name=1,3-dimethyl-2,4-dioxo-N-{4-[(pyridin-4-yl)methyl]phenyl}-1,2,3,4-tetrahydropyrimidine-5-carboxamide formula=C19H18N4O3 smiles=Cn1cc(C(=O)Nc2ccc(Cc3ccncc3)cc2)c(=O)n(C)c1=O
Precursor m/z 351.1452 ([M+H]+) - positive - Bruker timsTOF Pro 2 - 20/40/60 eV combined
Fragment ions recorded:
mz 110.024 abund 2 <C5H4NO2+>; mz 167.046 abund 100 <C7H7N2O3+>; mz 168.058 abund 8; mz 169.089 abund 10 <C12H11N+>; mz 183.092 abund 3 <C12H11N2+>;
mz 184.100 abund 7 <C12H12N2+>; mz 185.056 abund 2; mz 211.087 abund 33 <C13H11N2O+>; mz 235.088 abund 5; mz 333.135 abund 5 <C19H17N4O2+>;
mz 351.146 abund 64 <C19H19N4O3+>
